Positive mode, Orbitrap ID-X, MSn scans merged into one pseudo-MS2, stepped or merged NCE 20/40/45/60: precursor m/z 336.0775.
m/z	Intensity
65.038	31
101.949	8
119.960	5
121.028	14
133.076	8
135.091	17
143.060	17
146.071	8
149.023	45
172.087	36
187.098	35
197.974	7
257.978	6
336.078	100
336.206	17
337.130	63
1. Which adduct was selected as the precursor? [M+Na]+
2. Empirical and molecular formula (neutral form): C16H15N3O2S
3. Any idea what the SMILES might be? CCN(C(=O)c1cnc2scc(C)n2c1=O)c1ccccc1
